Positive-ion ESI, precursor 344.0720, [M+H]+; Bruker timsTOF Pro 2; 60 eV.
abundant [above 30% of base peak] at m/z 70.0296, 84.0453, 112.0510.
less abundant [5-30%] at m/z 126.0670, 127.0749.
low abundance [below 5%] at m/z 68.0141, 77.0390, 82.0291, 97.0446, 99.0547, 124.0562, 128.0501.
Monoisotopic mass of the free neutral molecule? 343.0638
Determine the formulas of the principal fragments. 112.0510 C4H6N3O+
Which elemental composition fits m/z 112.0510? C4H6N3O+
To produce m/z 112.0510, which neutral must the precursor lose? C9H9FO4S
Best-fit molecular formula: C13H14FN3O5S
Identify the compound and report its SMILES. COc1cc(NS(=O)(=O)c2cc(C)cc(C(=O)O)c2F)nn1C
